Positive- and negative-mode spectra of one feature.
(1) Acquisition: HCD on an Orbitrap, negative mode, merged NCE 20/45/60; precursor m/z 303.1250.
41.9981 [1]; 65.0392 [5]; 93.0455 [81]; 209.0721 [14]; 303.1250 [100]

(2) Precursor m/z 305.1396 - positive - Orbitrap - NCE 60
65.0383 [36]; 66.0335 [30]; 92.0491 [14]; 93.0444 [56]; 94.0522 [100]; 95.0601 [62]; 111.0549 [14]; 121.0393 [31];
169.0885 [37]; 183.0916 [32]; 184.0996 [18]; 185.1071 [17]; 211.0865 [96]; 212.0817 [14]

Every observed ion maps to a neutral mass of 304.1323 from 303.1250 as [M-H]-, 304.1323 from 305.1396 as [M+H]+.
{"formula": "C18H16N4O", "fragments": "from the [M-H]- precursor, 209.0721 C13H9N2O-, 93.0455 C5H5N2-", "smiles": "Cc1nnccc1C(=O)Nc1ccc(Cc2ccncc2)cc1"}
